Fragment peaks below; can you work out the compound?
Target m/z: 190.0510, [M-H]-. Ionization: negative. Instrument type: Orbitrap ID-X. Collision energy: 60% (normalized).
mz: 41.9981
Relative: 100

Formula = C10H9NO3
Groups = carboxylic acid; lactam; benzene ring
Smiles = N1C(=O)c2ccccc2C1CC(=O)O
